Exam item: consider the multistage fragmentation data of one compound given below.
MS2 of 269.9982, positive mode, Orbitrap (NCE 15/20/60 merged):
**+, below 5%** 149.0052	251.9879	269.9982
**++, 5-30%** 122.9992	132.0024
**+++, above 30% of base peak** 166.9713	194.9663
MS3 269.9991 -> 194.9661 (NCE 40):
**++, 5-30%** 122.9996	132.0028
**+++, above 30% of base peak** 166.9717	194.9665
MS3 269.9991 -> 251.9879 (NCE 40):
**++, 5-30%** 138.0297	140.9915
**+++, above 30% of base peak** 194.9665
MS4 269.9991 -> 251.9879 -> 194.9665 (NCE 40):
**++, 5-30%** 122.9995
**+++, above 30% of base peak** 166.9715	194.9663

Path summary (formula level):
C11H9ClNO3S+ -(C2H5NO2)-> C9H4ClOS+
C11H9ClNO3S+ -(H2O)-> C11H7ClNO2S+ -(C2H3NO)-> C9H4ClOS+
Adduct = [M+H]+
Formula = C11H8ClNO3S
Smiles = O=C(O)CNC(=O)c1sc2ccccc2c1Cl
Name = [(3-Chloro-benzo[b]thiophene-2-carbonyl)-amino]-acetic acid
